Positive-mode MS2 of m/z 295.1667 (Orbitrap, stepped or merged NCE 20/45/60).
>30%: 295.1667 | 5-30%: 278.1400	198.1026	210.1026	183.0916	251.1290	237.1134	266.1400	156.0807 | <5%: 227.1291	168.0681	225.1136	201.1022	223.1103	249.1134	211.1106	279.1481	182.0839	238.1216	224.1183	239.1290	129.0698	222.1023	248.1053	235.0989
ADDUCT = [M+H]+
NEUTRAL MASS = 294.1593
PRECURSOR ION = C16H19N6+
NEUTRAL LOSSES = H3N (ammonia) to 278.1400
FORMULA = C16H18N6
GROUPS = primary amine, benzene ring, pyrazole, pyrimidine
SMILES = Cc1cc(-c2ccnc(Nc3cnn(C)c3)n2)ccc1CN
